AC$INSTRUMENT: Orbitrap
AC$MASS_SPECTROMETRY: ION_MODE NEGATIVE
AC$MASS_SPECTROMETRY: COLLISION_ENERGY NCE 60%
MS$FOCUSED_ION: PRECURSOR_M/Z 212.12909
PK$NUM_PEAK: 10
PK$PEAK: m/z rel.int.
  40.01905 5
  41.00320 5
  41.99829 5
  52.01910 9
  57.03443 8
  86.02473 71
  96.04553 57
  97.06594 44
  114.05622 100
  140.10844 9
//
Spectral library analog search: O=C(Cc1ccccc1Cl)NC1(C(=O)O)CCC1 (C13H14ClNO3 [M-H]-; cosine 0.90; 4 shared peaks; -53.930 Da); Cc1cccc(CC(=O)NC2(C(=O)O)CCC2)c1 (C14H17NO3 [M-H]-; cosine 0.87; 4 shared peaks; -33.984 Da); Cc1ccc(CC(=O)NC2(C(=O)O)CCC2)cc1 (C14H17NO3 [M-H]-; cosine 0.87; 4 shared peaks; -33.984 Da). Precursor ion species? [M-H]-. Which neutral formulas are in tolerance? C11H19NO3 (-0.6 ppm). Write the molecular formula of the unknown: C11H19NO3. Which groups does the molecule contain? carboxylic acid, amide. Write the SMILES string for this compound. CC(C)(C)CC(=O)NC1(C(=O)O)CCC1.
